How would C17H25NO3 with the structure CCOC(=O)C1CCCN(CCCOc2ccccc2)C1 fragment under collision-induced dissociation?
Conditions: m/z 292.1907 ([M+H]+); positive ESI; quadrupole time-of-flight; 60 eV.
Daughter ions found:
* {77.039, 100}
* {99.044, 88}
* {142.087, 86}
* {107.050, 33}
* {96.081, 25}
* {79.054, 24}
* {98.097, 23}
* {170.118, 21}
